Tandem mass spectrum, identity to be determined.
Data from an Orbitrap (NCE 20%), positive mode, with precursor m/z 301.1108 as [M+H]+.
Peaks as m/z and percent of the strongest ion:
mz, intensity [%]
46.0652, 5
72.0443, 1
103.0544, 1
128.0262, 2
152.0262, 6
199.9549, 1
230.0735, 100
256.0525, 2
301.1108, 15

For [M+H]+ the neutral molecule weighs 301.1108 - 1.0073 = 300.1035.
Taking C17H17ClN2O from the 21 candidates at 5 ppm (+1.9 ppm error, RDBE 10).
Fragments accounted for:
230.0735 C14H13ClN+, loss of C3H5NO
152.0262 C8H7ClN+, loss of C9H11NO
46.0652 C2H8N+, loss of C15H10ClNO
Which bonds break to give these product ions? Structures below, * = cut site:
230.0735 *Nc1ccc(Cl)cc1C(*)(C)c1ccccc1
Chemical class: Benzoxazines
So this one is 6-chloro-N-ethyl-4-methyl-4-phenyl-3,1-benzoxazin-2-amine, C17H17ClN2O, with SMILES O1C(=NCC)Nc2ccc(Cl)cc2C1(C)c1ccccc1.
